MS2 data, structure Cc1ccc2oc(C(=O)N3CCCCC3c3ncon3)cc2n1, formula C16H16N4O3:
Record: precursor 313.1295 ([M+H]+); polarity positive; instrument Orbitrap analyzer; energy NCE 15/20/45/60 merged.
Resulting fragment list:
strong (>30%): 160.039 313.130
medium (5-30%): 104.049 134.060 243.113
weak (<5%): 84.081 133.052 159.055 215.082
